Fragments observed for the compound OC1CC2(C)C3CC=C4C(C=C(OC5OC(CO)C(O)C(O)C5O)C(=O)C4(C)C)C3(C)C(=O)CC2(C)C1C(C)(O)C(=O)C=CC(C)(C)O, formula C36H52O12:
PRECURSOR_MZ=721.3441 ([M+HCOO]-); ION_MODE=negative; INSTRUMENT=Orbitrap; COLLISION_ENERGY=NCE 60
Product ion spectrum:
mass_to_charge: [201.091, 187.076, 186.068, 153.092, 137.061, 135.081, 121.066, 111.081, 109.065, 101.024, 95.050, 85.029, 71.013, 59.013]
y: [100, 34, 18, 14, 43, 22, 21, 27, 15, 16, 18, 24, 23, 65]
ion: ["C13H13O2-", "C12H11O2-", "C12H10O2-", "C9H13O2-", "C8H9O2-", "C9H11O-", "C8H9O-", "C7H11O-", "C7H9O-", "C4H5O3-", "C6H7O-", "C4H5O2-", "C3H3O2-", "C2H3O2-"]
